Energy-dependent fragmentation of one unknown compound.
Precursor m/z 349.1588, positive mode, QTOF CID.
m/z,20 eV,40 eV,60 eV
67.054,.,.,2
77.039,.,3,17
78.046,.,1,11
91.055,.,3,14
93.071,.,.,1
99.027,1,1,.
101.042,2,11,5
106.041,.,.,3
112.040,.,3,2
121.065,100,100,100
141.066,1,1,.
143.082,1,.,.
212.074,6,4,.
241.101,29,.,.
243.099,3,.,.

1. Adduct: [M+H]+
2. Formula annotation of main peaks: 241.101 C11H17N2O2S+; 121.065 C8H9O+; 101.042 C5H9S+; 91.055 C7H7+; 78.046 C6H6+; 77.039 C6H5+
3. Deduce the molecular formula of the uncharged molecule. C18H24N2O3S
4. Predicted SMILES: C(=O)(NC1CCSCC1)C1CC(=O)N(Cc2ccc(OC)cc2)C1
5. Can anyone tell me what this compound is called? 1-[(4-methoxyphenyl)methyl]-5-oxo-N-(thian-4-yl)pyrrolidine-3-carboxamide
